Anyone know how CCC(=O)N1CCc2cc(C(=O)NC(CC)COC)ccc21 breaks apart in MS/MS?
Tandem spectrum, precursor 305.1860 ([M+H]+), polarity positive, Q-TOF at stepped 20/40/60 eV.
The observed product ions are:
BIG PEAKS [over 30%] | 146.0611,202.0881
MID-SIZE PEAKS [5 to 30%] | 117.0579,118.0657
SMALL PEAKS [up to 5%] | 91.0545
Ion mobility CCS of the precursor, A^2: 177.8
